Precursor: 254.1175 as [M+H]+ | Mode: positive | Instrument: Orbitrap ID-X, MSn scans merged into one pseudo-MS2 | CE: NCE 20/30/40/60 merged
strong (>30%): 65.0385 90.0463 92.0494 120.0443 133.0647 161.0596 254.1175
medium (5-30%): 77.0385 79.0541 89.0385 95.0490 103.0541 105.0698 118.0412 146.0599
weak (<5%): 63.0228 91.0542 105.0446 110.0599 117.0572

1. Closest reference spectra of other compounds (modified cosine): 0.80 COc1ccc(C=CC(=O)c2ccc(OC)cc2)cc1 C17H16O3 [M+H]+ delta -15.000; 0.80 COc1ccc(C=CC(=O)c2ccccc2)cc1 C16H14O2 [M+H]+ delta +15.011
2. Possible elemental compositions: C16H15NO2 (-0.2 ppm), C11H16ClN5 (+3.2 ppm), C10H21Cl2N3 (-4.1 ppm); 11 CHNOPSFCl formulas within 5 ppm
3. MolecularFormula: C16H15NO2
4. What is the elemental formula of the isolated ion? C16H16NO2+
5. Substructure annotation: ketone; methoxy; aniline nitrogen; benzene ring
6. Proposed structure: c1cc(C=CC(=O)c2ccc(N)cc2)ccc1OC
7. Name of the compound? (2E)-1-(4-aminophenyl)-3-(4-methoxyphenyl)prop-2-en-1-one
